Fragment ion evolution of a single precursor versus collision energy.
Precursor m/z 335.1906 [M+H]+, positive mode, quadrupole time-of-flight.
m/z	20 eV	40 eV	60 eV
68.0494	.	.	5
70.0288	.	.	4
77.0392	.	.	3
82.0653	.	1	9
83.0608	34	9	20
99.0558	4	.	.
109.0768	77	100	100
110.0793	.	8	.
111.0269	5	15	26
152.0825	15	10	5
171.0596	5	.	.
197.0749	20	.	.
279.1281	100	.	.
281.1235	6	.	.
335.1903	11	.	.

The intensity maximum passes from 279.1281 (C13H19N4OS+) at low energy to 109.0768 (C6H9N2+) at high energy.
What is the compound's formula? C17H26N4OS
Putative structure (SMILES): Cc1ccc(CNC(=O)NC(C)c2cn(C(C)(C)C)nc2C)s1
